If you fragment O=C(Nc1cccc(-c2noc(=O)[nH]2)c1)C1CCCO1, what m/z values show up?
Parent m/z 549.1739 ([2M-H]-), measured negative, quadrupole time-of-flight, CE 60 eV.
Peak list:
above 30% of base peak | 230.094 [C12H12N3O2-], 231.078 [C12H11N2O3-], 274.084 [C13H12N3O4-]
5-30% | 131.048 [C9H7O-], 132.057 [C7H6N3-]
below 5% | 133.041 [C7H5N2O-]
Collision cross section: 226.9
